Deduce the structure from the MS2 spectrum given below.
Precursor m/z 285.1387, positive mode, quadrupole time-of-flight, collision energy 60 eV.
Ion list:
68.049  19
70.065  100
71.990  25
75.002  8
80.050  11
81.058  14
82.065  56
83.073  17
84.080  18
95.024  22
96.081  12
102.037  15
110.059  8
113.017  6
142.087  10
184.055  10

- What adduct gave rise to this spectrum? [M+H]+
- State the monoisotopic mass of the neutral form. 284.1307
- What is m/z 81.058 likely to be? C5H7N+
- Seeing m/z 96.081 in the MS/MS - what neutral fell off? C6H11N3O2S
- What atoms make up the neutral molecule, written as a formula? C12H20N4O2S
- Which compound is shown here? methyl 3-{[3-(propan-2-yl)-1,2,4-thiadiazol-5-yl]amino}piperidine-1-carboxylate
- Enter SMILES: COC(=O)N1CCCC(Nc2nc(C(C)C)ns2)C1
